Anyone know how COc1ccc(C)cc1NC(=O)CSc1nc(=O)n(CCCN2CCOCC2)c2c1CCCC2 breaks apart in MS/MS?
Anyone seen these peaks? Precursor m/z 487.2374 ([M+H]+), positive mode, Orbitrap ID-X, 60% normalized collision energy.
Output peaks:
(128.1066,100) <C7H14NO+>; (126.0909,55) <C7H12NO+>; (100.0753,28) <C5H10NO+>; (265.1003,6) <C13H17N2O2S+>; (263.0849,6) <C13H15N2O2S+>; (237.0691,5) <C11H13N2O2S+>; (235.0535,4) <C11H11N2O2S+>; (235.0899,4) <C12H15N2OS+>; (98.0960,3) <C6H12N+>
